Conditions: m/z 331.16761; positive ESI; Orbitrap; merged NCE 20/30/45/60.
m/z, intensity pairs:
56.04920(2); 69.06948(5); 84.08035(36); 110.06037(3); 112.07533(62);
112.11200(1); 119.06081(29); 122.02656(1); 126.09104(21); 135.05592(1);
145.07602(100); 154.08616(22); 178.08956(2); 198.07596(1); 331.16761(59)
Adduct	[M+H]+
Neutral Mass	330.1613
Diagnostic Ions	84.08035 = tetrahydropyridinium (piperidine type)
Formula	C15H26N2O4S
Groups	amide; piperidine
Smiles	CC(=O)N1CCCC(C(=O)N2CCC(C)(C)S(=O)(=O)CC2)C1
